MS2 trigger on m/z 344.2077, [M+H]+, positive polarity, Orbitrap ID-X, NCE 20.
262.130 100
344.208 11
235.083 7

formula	C18H25N5O2
rdbe	9
smiles	CCN(C(=O)c1cc(=O)n(-c2nc(C)cc(C)n2)[nH]1)C1CCCCC1
